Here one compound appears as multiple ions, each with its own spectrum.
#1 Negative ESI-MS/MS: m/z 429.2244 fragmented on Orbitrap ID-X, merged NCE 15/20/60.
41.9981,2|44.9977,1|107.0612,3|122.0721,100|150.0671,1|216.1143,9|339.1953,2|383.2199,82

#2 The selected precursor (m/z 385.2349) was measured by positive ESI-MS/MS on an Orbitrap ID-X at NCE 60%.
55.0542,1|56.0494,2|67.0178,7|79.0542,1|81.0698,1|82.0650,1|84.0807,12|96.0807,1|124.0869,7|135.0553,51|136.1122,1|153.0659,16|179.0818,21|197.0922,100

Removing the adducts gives 384.2262 from 429.2244 as [M+HCOO]-, 384.2276 from 385.2349 as [M+H]+.
Formula: C20H28N6O2
Fragments: from the [M+HCOO]- precursor, 383.2199 C20H27N6O2-, 216.1143 C12H14N3O-, 122.0721 C6H8N3-
Smiles: CC1Cc2c(C(=O)N3CCC(n4nnc5c4CCCC5)CC3)n[nH]c2C(C)O1
